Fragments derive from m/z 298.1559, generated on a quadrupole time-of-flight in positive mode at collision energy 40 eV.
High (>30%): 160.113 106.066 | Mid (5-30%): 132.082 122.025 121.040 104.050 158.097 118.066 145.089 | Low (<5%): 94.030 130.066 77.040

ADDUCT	[M+H]+
PRECURSOR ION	C17H20N3O2+
DIAGNOSTIC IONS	77.040 = phenyl
FORMULA	C17H19N3O2
SMILES	O=C(NC1CCN(c2ccccc2)CC1)c1cccnc1O
